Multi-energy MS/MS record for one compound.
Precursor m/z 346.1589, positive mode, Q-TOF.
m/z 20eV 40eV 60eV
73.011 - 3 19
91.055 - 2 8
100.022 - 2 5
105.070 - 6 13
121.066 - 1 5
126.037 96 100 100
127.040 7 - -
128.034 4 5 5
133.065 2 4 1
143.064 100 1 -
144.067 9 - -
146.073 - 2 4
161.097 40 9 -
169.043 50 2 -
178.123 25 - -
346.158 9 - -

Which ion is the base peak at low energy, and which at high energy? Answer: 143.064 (C6H11N2S+) and 126.037 (C6H8NS+), respectively.
- Ionization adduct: [M+H]+
- Exercise: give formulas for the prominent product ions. 178.123 C11H16NO+; 169.043 C7H9N2OS+; 161.097 C11H13O+; 143.064 C6H11N2S+; 126.037 C6H8NS+; 105.070 C8H9+
- Best-fit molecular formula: C18H23N3O2S
- Give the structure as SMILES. COc1ccccc1C1(CNC(=O)NC(C)c2nc(C)cs2)CC1
